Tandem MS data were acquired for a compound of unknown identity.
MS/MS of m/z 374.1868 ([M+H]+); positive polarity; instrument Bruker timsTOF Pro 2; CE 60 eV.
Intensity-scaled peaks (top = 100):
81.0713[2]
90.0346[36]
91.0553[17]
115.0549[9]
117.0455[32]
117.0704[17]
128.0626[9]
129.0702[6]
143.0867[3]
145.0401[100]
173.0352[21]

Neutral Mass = 373.1790
Formula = C23H23N3O2
Smiles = O=C(c1n[nH]c(=O)c2ccccc12)N1CC(c2ccccc2)C2CCCCC21
